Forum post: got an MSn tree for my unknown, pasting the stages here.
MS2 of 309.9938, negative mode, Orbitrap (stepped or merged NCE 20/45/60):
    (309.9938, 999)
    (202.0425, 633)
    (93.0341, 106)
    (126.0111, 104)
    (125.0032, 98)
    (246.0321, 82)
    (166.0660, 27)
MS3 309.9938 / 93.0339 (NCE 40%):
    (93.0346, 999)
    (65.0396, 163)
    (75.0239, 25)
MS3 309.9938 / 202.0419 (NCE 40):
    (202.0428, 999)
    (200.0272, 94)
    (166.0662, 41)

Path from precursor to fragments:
C13H9ClNO4S-, minus C7H4ClNO3S gives C6H5O-
- Ionization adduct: [M-H]-
- Provide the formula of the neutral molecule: C13H10ClNO4S
- SMILES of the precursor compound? O=C(O)c1ccc(S(=O)(=O)Nc2ccc(Cl)cc2)cc1
